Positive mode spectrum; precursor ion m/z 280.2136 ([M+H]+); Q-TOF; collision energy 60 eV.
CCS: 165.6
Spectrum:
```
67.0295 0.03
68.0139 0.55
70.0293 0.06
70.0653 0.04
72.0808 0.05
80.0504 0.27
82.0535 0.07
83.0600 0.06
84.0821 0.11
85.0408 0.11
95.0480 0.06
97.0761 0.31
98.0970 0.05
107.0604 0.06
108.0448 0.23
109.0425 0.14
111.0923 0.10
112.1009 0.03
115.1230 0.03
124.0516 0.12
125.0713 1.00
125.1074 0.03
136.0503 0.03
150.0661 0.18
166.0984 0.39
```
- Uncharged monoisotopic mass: 279.2059
- Major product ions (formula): 166.0984 C8H12N3O+, 97.0761 C5H9N2+, 80.0504 C5H6N+
- Can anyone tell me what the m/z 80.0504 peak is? C5H6N+
- Assign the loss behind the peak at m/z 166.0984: C6H14N2
- Based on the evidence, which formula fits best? C14H25N5O
- Structure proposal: CCN1CCN(C(C)CNc2cc(OC)ncn2)CC1
